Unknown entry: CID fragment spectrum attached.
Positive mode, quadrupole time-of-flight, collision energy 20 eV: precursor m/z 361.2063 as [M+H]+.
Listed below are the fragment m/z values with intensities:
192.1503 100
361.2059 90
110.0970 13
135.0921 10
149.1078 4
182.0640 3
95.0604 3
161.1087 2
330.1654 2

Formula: C19H28N4OS
Smiles: CC(C(=O)N(C)CC1CCCN(C)C1c1cnn(C)c1)c1cccs1
